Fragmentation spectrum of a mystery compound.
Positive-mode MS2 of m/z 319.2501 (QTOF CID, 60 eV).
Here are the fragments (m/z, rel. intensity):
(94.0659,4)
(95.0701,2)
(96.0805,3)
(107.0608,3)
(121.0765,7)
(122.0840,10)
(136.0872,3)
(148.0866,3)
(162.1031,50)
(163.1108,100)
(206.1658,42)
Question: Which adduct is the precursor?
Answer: [M+H]+
Question: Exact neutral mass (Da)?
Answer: 318.2420
Question: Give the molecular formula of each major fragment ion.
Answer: 206.1658 C12H20N3+, 162.1031 C9H12N3+, 136.0872 C7H10N3+, 122.0840 C7H10N2+, 121.0765 C7H9N2+, 96.0805 C6H10N+, 94.0659 C6H8N+
Question: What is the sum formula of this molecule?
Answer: C18H30N4O
Question: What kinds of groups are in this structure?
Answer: amide, aniline nitrogen, piperidine, pyrimidine
Question: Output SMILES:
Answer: Cc1nc(NC(C)C(=O)N2CCCCC2)nc(C)c1CC(C)C
